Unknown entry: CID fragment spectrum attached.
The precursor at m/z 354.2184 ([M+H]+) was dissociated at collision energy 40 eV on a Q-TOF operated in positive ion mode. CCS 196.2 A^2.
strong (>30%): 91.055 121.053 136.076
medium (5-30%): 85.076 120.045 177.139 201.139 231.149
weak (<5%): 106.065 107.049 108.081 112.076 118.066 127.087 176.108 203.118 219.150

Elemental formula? C21H27N3O2
Which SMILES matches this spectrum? COc1ccccc1NCCC(=O)N1CCN(Cc2ccccc2)CC1
